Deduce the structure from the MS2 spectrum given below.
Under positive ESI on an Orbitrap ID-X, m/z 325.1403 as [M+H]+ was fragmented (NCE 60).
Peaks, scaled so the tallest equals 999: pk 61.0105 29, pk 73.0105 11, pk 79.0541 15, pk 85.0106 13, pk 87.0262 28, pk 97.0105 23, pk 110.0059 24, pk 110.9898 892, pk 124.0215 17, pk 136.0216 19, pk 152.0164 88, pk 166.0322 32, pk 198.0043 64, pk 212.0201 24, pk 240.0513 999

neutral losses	C5H11N (piperidine) to 240.0513
formula	C16H24N2OS2
smiles	O=C(c1cccs1)N1CCCSCC1CN1CCCCC1
